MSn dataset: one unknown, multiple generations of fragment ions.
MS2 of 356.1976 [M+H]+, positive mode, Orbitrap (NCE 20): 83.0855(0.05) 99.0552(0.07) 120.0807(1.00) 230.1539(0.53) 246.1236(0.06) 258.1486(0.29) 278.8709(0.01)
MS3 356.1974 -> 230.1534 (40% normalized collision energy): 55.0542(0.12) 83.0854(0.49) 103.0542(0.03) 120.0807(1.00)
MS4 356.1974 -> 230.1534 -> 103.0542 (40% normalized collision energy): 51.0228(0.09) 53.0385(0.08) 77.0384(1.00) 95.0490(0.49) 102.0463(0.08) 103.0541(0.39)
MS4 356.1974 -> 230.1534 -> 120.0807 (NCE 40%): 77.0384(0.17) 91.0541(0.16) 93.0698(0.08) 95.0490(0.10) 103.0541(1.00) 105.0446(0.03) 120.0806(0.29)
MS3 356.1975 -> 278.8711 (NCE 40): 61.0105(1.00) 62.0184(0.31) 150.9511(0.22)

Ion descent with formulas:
C20H26N3O3+ -(C5H6N2O2)-> C15H20NO+ -(C7H13NO)-> C8H7+
C20H26N3O3+ -(C5H6N2O2)-> C15H20NO+ -(C7H10O)-> C8H10N+
Q: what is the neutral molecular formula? C20H25N3O3
Structure, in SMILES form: Cc1cc(NC(=O)C(Cc2ccccc2)NC(=O)C2CCCCC2)no1
